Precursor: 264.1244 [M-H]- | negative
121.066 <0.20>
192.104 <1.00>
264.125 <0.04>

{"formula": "C14H19NO4", "fragments": "192.104 C11H14NO2-; 121.066 C8H9O-", "groups": "carboxylic acid; amide; methoxy; benzene ring", "smiles": "CCN(CCC(=O)O)C(=O)c1ccc(COC)cc1", "instrument": "Bruker timsTOF Pro 2", "collision_energy": "20/40/60 eV combined", "ccs": "171.1"}
